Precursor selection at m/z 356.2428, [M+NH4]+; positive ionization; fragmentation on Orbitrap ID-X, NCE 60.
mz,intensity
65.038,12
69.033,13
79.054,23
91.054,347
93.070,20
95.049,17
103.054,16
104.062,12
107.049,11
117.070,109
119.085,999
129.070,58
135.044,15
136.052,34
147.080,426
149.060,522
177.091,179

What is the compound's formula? C19H30O5. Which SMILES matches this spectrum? CCCCOCCOCCOCc1cc2c(cc1CCC)OCO2. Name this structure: Piperonyl butoxide.
